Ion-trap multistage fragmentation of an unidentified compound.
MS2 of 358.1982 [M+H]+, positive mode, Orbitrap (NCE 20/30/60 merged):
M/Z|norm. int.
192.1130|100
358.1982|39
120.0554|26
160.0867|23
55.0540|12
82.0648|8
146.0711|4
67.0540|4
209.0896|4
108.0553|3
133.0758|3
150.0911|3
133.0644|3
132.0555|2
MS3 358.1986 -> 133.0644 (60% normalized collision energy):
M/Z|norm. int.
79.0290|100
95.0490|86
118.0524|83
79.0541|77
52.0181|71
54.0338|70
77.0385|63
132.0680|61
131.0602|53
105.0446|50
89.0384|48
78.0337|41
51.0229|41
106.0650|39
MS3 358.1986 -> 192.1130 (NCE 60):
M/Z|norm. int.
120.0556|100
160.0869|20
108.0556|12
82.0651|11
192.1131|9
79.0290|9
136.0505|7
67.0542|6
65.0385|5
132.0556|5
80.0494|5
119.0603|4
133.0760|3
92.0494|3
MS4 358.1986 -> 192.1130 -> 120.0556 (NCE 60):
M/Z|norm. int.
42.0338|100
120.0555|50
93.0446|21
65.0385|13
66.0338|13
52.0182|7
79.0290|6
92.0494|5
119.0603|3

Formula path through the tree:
C17H24N7O2+ -(C7H10N4O)-> C10H14N3O+ -(C4H8O)-> C6H6N3+
1. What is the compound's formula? C17H23N7O2
2. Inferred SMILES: COC1CC(CNC(=O)c2cn(CC3CC3)nn2)N(c2ccncn2)C1
